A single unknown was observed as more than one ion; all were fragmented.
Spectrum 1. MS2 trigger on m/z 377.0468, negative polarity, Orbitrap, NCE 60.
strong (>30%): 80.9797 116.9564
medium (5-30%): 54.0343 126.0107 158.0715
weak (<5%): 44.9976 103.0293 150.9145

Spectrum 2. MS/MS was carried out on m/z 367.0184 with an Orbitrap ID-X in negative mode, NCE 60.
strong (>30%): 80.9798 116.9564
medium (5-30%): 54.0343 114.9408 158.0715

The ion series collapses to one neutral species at 332.0486 from 377.0468 as [M+HCOO]-; 332.0490 from 367.0184 as [M+Cl]-.
1. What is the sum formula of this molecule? C15H13ClN4OS
2. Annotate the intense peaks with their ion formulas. from the [M+HCOO]- precursor, 158.0715 C9H8N3-, 116.9564 C4H2ClS-, 80.9797 C4HS-
3. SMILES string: Cn1nc(-c2ccncc2)cc1CNC(=O)c1ccc(Cl)s1
